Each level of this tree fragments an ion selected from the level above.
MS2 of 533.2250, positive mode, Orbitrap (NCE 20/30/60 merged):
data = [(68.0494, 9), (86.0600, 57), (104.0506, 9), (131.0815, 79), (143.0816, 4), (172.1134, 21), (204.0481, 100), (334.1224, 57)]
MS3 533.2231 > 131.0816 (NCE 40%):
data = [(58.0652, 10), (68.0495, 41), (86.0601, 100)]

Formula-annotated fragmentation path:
C26H34FN4O5S+ -(C21H23FN2O3S)-> C5H11N2O2+
Adduct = [M+H]+
Formula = C26H33FN4O5S
Smiles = Cc1ncsc1-c1ccc(CNC(=O)C2CC(O)CN2C(=O)C(NC(=O)C2(F)CC2)C(C)(C)C)c(O)c1
